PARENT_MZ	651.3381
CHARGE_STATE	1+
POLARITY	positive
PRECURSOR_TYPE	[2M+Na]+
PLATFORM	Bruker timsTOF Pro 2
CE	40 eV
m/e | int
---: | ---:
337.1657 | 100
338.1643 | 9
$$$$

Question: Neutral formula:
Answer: C17H22N4O2
